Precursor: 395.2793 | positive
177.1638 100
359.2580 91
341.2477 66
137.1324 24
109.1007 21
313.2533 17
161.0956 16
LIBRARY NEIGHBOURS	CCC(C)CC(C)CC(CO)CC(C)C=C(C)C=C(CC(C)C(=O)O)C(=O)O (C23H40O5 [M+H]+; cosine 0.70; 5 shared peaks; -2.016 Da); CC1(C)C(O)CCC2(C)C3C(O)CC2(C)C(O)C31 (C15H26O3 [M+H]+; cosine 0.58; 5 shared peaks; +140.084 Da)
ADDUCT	[M+H-H2O]+
FORMULA	C23H40O6
PRECURSOR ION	C23H39O5+
CLASS	Prenol lipids / Diterpenoids
GROUPS	carboxylic acid; alcohol
SMILES	CC(=CC(C)CC(CO)CC(C)CC(C)C(C)O)C=C(CC(C)C(=O)O)C(=O)O
NAME	(2Z)-2-[(E)-11-hydroxy-6-(hydroxymethyl)-2,4,8,10-tetramethyldodec-2-enylidene]-4-methylpentanedioic acid
INSTRUMENT	Orbitrap ID-X
COLLISION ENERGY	20% (normalized)
